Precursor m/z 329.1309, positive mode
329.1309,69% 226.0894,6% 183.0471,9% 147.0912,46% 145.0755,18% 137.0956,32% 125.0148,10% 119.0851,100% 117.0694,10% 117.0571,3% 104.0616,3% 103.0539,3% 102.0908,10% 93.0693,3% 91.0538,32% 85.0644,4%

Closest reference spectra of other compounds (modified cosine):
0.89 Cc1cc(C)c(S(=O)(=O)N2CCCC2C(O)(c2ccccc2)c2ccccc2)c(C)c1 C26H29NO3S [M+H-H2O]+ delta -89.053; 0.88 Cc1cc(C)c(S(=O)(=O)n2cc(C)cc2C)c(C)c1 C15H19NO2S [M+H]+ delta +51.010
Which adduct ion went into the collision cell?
[M+H]+
Elemental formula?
C18H20N2O2S
Which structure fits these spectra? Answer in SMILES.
Cc1cc(C)c(S(=O)(=O)N2CCN=C2c2ccccc2)c(C)c1
Instrument:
Orbitrap ID-X
Collision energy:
stepped or merged NCE 20/30/60
